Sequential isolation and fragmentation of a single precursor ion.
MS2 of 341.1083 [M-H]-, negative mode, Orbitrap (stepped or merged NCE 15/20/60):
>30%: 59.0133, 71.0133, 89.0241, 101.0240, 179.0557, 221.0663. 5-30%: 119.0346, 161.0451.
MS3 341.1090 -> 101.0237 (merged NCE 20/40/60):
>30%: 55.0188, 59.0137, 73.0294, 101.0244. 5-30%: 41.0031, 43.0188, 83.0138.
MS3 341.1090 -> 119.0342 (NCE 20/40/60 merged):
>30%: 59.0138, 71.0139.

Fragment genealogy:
C12H21O11- -(C8H16O8)-> C4H5O3-
C12H21O11- -(C8H14O7)-> C4H7O4-
1. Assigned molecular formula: C12H22O11
2. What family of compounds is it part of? Organic oxygen compounds > Organooxygen compounds
3. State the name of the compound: 6-O-alpha-D-glucopyranosyl-beta-D-fructofuranose
4. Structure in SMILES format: OCC1OC(OCC2OC(O)(CO)C(O)C2O)C(O)C(O)C1O
